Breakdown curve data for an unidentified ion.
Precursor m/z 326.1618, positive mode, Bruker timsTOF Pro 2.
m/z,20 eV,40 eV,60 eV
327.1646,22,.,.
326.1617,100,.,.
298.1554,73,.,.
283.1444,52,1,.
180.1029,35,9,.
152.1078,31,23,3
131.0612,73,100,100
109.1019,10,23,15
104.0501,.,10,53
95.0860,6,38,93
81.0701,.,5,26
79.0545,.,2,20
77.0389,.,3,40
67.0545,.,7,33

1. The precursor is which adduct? [M+H]+
2. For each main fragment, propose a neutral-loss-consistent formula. 180.1029 C10H14NO2+; 152.1078 C9H14NO+; 109.1019 C8H13+; 104.0501 C7H6N+; 95.0860 C7H11+; 81.0701 C6H9+; 79.0545 C6H7+; 77.0389 C6H5+
3. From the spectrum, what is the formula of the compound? C17H19N5O2
4. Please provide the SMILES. O=C1CC2(CCCCC2)C(=O)N1Cc1nnnn1-c1ccccc1
